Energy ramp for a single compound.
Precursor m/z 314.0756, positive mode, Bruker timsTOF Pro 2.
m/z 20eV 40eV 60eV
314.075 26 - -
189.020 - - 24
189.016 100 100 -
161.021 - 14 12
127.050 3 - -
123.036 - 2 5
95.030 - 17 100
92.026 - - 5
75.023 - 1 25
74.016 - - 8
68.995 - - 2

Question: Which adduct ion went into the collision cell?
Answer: [M+H]+
Question: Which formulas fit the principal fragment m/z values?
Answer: 189.016 C8H4F3O2+; 161.021 C7H4F3O+; 75.023 C6H3+
Question: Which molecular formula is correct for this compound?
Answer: C13H10F3N3O3
Question: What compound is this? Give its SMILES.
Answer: Cc1cc(NC(=O)c2ccc(OC(F)(F)F)cc2)nc(=O)[nH]1
